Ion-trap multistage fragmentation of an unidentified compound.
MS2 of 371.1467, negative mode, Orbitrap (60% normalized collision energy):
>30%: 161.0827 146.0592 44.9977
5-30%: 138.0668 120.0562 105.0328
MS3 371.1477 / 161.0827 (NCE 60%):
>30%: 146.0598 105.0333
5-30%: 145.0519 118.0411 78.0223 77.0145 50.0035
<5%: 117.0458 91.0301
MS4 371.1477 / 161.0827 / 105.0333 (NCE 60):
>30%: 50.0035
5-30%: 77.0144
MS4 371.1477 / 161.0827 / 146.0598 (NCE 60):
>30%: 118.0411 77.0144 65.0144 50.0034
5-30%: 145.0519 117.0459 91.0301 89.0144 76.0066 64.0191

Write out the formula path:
C17H19N6O4-, minus C9H10N2O4 gives C8H9N4-, minus CH3 gives C7H6N4-
1. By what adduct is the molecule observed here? [M+HCOO]-
2. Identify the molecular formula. C16H18N6O2
3. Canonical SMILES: COc1ncccc1CNC(=O)Nc1cnc2c(c1)c(C)nn2C
